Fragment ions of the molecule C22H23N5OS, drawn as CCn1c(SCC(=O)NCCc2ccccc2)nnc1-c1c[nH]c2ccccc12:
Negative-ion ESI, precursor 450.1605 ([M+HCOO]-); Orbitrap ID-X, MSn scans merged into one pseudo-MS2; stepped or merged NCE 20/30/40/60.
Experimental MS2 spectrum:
big peaks, >30% | 242.0629; 141.0458
mid-size peaks, 5-30% | 404.1547 [C22H22N5OS-]; 214.0317 [C10H6N4S-]; 211.0983 [C12H11N4-]; 127.0428; 57.9755 [CNS-]
small peaks, <5% | 241.0553 [C12H9N4S-]; 227.0395 [C11H7N4S-]
